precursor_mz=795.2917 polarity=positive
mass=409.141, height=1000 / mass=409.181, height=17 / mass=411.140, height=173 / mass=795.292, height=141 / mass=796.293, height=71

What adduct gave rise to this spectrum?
[2M+Na]+
Molecular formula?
C20H23ClN4O2
MS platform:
Bruker timsTOF Pro 2
Collision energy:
20 eV
Collision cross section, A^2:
268.2
